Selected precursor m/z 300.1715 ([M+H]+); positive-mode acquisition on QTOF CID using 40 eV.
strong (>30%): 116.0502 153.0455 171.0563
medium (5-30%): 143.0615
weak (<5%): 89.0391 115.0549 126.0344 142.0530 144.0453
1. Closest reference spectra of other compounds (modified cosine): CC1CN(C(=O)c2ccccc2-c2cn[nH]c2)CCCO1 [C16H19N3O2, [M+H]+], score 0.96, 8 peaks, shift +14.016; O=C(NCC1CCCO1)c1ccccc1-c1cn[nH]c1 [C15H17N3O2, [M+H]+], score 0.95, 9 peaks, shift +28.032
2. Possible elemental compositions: C17H21N3O2 (+2.8 ppm), C13H27ClFNO3 (-7.1 ppm), C10H18FN9O (+8.0 ppm); 21 CHNOPSFCl formulas within 10 ppm
3. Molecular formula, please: C17H21N3O2
4. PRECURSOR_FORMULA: C17H22N3O2+
5. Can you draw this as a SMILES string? c1cccc(-c2cn[nH]c2)c1C(=O)N1CCCOC(CC)C1
